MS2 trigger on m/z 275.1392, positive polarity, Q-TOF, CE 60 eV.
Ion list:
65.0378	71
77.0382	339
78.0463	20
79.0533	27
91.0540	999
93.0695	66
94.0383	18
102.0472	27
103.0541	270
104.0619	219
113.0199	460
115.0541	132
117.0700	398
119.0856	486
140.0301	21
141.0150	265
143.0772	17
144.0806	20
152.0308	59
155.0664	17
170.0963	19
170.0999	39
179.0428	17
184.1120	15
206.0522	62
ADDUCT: [M+H]+
PRECURSOR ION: C15H19N2O3+
FORMULA: C15H18N2O3
SMILES: Cc1cccc(CCNC(=O)CC2CC(=O)NC2=O)c1
